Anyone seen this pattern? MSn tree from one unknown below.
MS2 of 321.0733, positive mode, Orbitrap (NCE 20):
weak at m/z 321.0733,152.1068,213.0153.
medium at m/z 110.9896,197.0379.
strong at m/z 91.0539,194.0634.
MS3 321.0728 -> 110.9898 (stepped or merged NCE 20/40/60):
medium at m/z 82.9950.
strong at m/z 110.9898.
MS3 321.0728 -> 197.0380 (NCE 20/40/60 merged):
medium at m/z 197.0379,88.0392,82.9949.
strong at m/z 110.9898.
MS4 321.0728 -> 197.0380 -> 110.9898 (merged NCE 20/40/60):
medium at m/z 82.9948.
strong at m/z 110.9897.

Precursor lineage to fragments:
C15H17N2O2S2+ -(C10H14N2OS)-> C5H3OS+
1. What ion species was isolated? [M+H]+
2. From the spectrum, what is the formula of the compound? C15H16N2O2S2
3. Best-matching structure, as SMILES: O=C(NC(=S)N(CCO)Cc1ccccc1)c1cccs1
